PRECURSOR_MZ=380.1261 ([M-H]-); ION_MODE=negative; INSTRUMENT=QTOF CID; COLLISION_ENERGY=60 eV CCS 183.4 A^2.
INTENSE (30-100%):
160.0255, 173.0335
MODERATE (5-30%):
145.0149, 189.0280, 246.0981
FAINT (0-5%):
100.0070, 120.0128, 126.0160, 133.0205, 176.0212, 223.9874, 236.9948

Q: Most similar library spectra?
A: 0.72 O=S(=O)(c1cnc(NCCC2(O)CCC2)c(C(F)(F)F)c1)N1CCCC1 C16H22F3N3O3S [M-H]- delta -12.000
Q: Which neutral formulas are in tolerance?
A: C15H22F3N3O3S (-0.1 ppm), C9H23F3N7O2PS (+2.7 ppm), C14H21F2N3O7 (-3.6 ppm); 114 CHNOPSFCl formulas within 10 ppm
Q: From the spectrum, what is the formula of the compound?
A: C15H22F3N3O3S
Q: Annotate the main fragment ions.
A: 236.9948 C7H4F3N2O2S-; 173.0335 C7H4F3N2-; 120.0128 C3H6NO2S-
Q: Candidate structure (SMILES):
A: CC(C)(CO)CNc1ncc(S(=O)(=O)N2CCCC2)cc1C(F)(F)F
